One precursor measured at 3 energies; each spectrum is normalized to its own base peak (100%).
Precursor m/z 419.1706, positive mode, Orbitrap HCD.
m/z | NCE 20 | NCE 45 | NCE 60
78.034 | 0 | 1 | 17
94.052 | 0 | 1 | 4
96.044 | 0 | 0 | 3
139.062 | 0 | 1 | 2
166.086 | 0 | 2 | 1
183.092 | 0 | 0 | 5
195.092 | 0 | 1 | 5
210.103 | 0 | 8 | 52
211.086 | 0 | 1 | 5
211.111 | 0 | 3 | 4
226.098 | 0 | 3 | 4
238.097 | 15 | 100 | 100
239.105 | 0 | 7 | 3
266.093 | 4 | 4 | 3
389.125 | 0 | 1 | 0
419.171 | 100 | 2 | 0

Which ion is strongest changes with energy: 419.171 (C23H23N4O4+) at the low end, 238.097 (C14H12N3O+) at the high end.
So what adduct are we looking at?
[M+H]+
Chemical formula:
C23H22N4O4
Annotated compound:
N-(2,5-DIMETHOXYPHENYL)-2-[3-(4-METHYLPHENYL)-2-OXO-1H,2H,3H-IMIDAZO[4,5-B]PYRIDIN-1-YL]ACETAMIDE
Suggested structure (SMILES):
n1(CC(=O)Nc2cc(OC)ccc2OC)c(=O)n(-c2ccc(C)cc2)c2ncccc21
